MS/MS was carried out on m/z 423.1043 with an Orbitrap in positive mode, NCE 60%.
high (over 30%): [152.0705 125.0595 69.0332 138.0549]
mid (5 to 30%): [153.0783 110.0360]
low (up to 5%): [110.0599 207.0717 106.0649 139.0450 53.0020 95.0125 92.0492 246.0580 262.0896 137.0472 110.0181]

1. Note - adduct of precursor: [M+H]+
2. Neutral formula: C19H22N2O5S2
3. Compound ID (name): 5-CYCLOPROPANECARBONYL-N-(3,4-DIMETHOXYPHENYL)-4H,5H,6H,7H-THIENO[3,2-C]PYRIDINE-2-SULFONAMIDE
4. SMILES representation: COc1ccc(NS(=O)(=O)c2cc3c(s2)CCN(C(=O)C2CC2)C3)cc1OC
